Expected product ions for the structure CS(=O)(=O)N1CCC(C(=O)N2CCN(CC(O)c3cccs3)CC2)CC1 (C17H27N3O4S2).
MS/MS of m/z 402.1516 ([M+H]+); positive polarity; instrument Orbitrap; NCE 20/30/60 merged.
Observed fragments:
82.0649 ... 7 (C5H8N+), 83.0727 ... 5 (C5H9N+), 84.0805 ... 48 (C5H10N+), 97.0758 ... 7 (C5H9N2+), 108.0112 ... 14 (C2H6NO2S+), 111.0261 ... 5 (C6H7S+), 152.0526 ... 5 (C8H10NS+), 162.0583 ... 33 (C6H12NO2S+), 194.0873 ... 5 (C10H14N2S+), 195.0951 ... 20 (C10H15N2S+), 384.1411 ... 100 (C17H26N3O3S2+), 402.1516 ... 17 (C17H28N3O4S2+)
